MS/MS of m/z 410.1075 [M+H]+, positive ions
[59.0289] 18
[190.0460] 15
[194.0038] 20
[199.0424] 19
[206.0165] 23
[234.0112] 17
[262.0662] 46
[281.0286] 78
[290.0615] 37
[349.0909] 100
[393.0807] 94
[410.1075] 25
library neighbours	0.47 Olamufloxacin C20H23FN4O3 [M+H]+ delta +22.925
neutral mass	409.1005
candidate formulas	C19H18ClF2N3O3 (-0.6 ppm), C19H20FNO6S (+1.7 ppm), C10H21ClFN5O9 (-2.3 ppm); 99 CHNOPSFCl formulas within 5 ppm
formula	C19H18ClF2N3O3
precursor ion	C19H19ClF2N3O3+
groups	carboxylic acid; primary amine; aniline nitrogen; benzene ring; pyridine; pyrrolidine; aryl fluoride
name	Sitafloxacin
smiles	NC1CN(c2c(F)cc3c(=O)c(C(=O)O)cn(C4CC4F)c3c2Cl)CC12CC2
instrument	Orbitrap ID-X, MSn scans merged into one pseudo-MS2
collision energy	merged NCE 20/30/40/60
